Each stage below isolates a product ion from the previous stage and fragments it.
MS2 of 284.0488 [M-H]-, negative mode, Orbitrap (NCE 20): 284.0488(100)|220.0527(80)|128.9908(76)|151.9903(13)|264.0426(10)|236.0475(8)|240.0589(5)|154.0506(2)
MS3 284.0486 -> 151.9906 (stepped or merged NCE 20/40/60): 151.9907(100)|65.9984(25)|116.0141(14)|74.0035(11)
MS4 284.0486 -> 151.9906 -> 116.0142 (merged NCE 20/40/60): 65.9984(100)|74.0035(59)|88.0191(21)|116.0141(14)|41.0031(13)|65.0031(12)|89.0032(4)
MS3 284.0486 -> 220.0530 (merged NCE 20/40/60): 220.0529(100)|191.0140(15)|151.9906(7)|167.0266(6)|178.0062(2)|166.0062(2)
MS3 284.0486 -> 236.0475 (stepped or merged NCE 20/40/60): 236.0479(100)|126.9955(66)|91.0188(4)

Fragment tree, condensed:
C13H12ClFNO3- -(C6H9FO2)-> C7H3ClNO- -(ClH)-> C7H2NO-
C13H12ClFNO3- -(CHFO2)-> C12H11ClNO-
C13H12ClFNO3- -(CHFO)-> C12H11ClNO2-
1. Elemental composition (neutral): C13H13ClFNO3
2. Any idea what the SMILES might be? O=C(NC1(C(=O)O)CCCC1)c1cc(Cl)ccc1F
